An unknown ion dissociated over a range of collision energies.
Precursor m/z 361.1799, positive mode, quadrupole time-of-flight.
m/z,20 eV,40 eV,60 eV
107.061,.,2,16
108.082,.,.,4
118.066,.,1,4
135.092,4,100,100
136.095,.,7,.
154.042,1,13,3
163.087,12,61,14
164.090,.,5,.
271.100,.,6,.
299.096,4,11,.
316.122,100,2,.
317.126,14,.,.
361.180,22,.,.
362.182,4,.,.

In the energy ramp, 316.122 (C17H19ClN3O+) starts as the base peak and 135.092 (C8H11N2+) ends as it.
{"adduct": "[M+H]+", "formula": "C19H25ClN4O", "smiles": "CN(C)C(CNC(=O)Cc1n[nH]c2c1CCCC2)c1ccccc1Cl", "name": "N-[2-(2-chlorophenyl)-2-(dimethylamino)ethyl]-2-(4,5,6,7-tetrahydro-1H-indazol-3-yl)acetamide"}
